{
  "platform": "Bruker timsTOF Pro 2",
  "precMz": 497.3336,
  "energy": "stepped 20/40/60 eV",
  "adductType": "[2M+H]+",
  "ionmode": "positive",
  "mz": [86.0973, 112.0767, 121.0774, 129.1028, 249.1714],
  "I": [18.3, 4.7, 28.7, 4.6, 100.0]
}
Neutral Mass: 248.1637
Formula: C13H20N4O
Fragments: 249.1714 C13H21N4O+, 121.0774 C7H9N2+, 86.0973 C5H12N+
Smiles: CC1CCCN1C(=O)NC1CCc2cn[nH]c2C1
